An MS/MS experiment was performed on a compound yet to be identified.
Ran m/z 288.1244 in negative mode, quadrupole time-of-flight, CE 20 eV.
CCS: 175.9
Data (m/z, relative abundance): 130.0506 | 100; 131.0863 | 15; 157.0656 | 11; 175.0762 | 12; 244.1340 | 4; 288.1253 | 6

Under [M-H]-, neutral M equals 288.1244 + 1.0073 = 289.1317 Da.
Only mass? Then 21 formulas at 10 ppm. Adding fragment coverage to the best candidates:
C7H21FN5O4P +0.5 ppm, 100%
C16H19NO4 +0.9 ppm, 100%
C10H20N5O3P +4.5 ppm, 100%
C9H16FN7O3 +6.3 ppm, 97%
C7H18F3N7S +7.0 ppm, 89%
Equal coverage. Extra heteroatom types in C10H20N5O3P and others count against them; C16H19NO4 stands (+0.9 ppm, RDBE 8).
Taking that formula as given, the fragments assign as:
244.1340 C15H18NO2-, loss of carbon dioxide (CO2)
175.0762 C11H11O2-, loss of C5H7NO2
157.0656 C11H9O-, loss of C5H9NO3
131.0863 C10H11-, loss of C6H7NO4
130.0506 C5H8NO3-, loss of C11H10O
Annotated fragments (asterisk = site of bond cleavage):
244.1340 *C1COCCN1C(=O)Cc1ccc2c(c1)CCC2
157.0656 *C(=O)Cc1ccc2c(c1)CCC2
131.0863 *Cc1ccc2c(c1)CCC2
130.0506 *N1CCOCC1C(=O)O
The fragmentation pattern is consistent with C1OCCN(C(=O)Cc2ccc3c(c2)CCC3)C1C(=O)O, formula C16H19NO4.
